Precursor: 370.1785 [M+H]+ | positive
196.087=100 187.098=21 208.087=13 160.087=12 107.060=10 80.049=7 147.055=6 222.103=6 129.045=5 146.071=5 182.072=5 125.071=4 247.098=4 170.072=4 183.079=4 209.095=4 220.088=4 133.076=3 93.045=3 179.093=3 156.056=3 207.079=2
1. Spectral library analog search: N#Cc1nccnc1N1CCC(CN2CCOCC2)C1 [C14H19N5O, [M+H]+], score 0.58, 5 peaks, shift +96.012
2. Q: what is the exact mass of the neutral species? 369.1702
3. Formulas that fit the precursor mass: C18H20FN7O (-0.3 ppm), C21H19N7 (+2.8 ppm), C13H20F5N7 (+3.2 ppm); 32 CHNOPSFCl formulas within 5 ppm
4. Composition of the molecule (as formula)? C21H19N7
5. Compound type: Diazanaphthalenes / Naphthyridines
6. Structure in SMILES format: Cc1ncc(C)n2nc(C3CC3c3nc4c5cccnc5ccn4c3C)nc12
7. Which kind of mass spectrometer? Orbitrap ID-X
8. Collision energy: 60% (normalized)
